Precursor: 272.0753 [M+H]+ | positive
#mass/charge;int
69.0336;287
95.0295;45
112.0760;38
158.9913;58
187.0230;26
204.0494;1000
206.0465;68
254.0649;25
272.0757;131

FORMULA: C12H14FNO3S
FRAGMENTS: 204.0494 C8H11FNO2S+, 158.9913 C6H4FO2S+, 112.0760 C6H10NO+, 95.0295 C6H4F+, 69.0336 C4H5O+
SMILES: O=C(NCCS(=O)(=O)c1ccccc1F)C1CC1
INSTRUMENT: Bruker timsTOF Pro 2
COLLISION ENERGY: stepped 20/40/60 eV
CCS: 154.1
